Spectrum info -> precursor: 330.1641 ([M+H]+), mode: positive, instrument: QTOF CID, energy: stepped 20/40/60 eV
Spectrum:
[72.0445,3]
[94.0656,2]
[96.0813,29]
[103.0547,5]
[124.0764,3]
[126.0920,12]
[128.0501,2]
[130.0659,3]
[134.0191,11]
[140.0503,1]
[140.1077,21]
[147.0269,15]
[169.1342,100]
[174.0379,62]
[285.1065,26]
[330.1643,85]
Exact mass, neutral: 329.1562. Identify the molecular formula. C18H23N3OS. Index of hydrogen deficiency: 9. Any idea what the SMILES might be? CN(C)C(=O)C1CCN(Cc2ncc(-c3ccccc3)s2)CC1.
